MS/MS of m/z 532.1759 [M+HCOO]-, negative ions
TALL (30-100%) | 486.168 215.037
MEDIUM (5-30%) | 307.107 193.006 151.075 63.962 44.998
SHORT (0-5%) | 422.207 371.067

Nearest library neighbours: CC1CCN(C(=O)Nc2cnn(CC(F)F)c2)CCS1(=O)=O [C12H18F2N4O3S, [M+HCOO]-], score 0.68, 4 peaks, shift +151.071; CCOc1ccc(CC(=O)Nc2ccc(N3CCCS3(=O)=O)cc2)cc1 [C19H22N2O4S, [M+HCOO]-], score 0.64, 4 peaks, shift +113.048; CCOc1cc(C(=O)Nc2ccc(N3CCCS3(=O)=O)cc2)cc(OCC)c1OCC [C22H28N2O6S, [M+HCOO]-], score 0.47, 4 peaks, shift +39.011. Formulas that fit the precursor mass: C24H29N3O6S (0.0 ppm), C12H29F4N9O3S2 (+1.2 ppm), C14H30FN9O5S2 (-3.8 ppm), C28H21N7O2 (+4.2 ppm); 144 CHNOPSFCl formulas within 5 ppm. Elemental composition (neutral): C24H29N3O6S. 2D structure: COc1cc(CS(=O)(=O)c2nc3ccccc3n2CC(=O)N2CC(C)OC(C)C2)cc(OC)c1. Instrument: Orbitrap ID-X. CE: NCE 20%.
